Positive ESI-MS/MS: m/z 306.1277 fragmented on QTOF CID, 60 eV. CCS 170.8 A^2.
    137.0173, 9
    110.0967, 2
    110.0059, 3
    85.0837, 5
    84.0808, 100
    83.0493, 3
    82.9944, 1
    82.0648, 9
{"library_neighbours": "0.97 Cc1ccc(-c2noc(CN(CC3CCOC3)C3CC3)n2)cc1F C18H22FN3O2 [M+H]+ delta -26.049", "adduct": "[M+H]+", "neutral_mass": "305.1198", "candidate_formulas": "C7H21ClFN7OS (+1.1 ppm), C15H19N3O2S (+2.1 ppm), C16H20NO3P (+7.7 ppm), C8H19F3N5O2P (-7.9 ppm), C15H16FN3O3 (+9.4 ppm); 40 CHNOPSFCl formulas within 10 ppm", "formula": "C15H19N3O2S", "smiles": "c1cc(-c2noc(CN(CC3CCOC3)C3CC3)n2)cs1"}
